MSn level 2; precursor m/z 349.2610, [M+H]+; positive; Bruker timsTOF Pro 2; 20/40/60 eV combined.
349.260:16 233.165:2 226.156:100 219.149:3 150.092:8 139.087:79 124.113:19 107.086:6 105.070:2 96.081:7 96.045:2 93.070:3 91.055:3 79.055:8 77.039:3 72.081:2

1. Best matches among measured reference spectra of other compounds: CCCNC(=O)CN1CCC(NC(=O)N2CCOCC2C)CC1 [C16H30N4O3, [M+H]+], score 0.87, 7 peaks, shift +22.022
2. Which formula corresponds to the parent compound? C19H32N4O2
3. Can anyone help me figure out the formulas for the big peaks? 226.156 C11H20N3O2+; 150.092 C9H12NO+; 139.087 C7H11N2O+; 124.113 C8H14N+; 107.086 C8H11+; 96.081 C6H10N+; 93.070 C7H9+; 79.055 C6H7+
4. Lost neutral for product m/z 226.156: C8H13N
5. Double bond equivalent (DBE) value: 6
6. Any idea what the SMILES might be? CCCNC(=O)CN1CCC(NC(=O)N2CC3CC=CCC3C2)CC1
